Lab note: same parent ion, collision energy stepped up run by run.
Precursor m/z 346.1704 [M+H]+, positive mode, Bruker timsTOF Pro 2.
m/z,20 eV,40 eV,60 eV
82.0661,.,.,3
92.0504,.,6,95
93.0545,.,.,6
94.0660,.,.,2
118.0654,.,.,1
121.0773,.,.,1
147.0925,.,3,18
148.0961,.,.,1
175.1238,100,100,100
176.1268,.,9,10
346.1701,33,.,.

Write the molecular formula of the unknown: C17H23N5OS. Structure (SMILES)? N(C(=O)C1CCCCN1Cc1ccncc1)c1nnc(C(C)C)s1.
